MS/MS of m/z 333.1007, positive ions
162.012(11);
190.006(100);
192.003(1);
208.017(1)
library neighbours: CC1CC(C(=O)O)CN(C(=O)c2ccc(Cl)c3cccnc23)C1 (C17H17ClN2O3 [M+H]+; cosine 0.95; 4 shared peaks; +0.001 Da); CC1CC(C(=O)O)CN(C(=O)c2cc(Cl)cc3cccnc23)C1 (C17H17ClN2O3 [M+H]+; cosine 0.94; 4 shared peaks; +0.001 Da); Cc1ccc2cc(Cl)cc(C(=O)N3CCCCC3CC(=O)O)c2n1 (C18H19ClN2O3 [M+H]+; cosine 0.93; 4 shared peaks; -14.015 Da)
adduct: [M+H]+
candidate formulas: C17H17ClN2O3 (+2.0 ppm), C16H17N2O4P (+2.5 ppm), C16H22Cl2O3 (-3.5 ppm), C10H22ClFN4OS2 (+8.0 ppm), C14H16F3N2O2P (+9.9 ppm); 81 CHNOPSFCl formulas within 10 ppm
formula: C17H17ClN2O3
fragments: 190.006 C10H5ClNO+; 162.012 C9H5ClN+
groups: carboxylic acid; amide; benzene ring; pyridine; piperidine; aryl chloride
smiles: CC1(C(=O)O)CCCN(C(=O)c2ccc(Cl)c3cccnc23)C1
instrument: Bruker timsTOF Pro 2
collision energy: 40 eV
ccs: 171.6
